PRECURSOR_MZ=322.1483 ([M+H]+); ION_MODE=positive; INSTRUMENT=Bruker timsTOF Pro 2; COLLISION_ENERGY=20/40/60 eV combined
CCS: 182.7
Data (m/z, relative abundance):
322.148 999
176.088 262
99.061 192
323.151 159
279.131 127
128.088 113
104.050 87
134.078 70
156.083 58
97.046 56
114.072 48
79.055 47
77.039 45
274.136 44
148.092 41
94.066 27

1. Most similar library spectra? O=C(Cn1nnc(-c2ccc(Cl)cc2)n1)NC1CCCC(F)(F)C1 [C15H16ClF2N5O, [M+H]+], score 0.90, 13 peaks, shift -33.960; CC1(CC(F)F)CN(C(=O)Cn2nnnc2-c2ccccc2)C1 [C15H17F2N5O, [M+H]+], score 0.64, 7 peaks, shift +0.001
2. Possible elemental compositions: C7H19ClF3N9 (+1.9 ppm), C15H17F2N5O (+2.8 ppm), C9H19F4N5O3 (-4.3 ppm); 30 CHNOPSFCl formulas within 10 ppm
3. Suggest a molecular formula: C15H17F2N5O
4. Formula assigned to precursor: C15H18F2N5O+
5. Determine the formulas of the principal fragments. 176.088 C8H12F2NO+; 128.088 C7H11FN+; 99.061 C6H8F+
6. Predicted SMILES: O=C(Cn1nnc(-c2ccccc2)n1)NC1CCC(F)(F)CC1
7. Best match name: N-(4,4-difluorocyclohexyl)-2-(5-phenyl-2H-1,2,3,4-tetrazol-2-yl)acetamide
